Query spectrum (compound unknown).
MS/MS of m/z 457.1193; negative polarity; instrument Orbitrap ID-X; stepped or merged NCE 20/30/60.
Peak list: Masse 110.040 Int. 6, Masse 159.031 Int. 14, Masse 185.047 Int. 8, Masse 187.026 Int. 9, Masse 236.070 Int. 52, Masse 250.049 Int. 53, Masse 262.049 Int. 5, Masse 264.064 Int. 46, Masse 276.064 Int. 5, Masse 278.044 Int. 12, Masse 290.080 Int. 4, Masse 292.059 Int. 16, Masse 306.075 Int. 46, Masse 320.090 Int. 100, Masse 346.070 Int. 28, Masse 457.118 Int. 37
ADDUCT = [M-H]-
PRECURSOR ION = C26H18FN2O5-
FRAGMENTS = 306.075 C18H12NO4-, 292.059 C17H10NO4-, 264.064 C16H10NO3-, 250.049 C15H8NO3-, 236.070 C15H10NO2-
FORMULA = C26H19FN2O5
GROUPS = amide; ketone; benzene ring; pyridine; aryl fluoride
SMILES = O=C(Cn1cc(C(=O)c2ccccc2)c(=O)c2cc3c(cc21)OCCO3)Nc1ccc(F)cc1
